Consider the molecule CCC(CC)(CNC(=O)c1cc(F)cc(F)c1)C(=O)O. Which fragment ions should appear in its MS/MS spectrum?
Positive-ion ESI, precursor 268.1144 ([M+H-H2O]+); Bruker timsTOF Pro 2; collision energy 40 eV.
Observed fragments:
141.015[100.0]
113.020[38.9]
158.042[10.5]
CCS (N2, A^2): 163.2
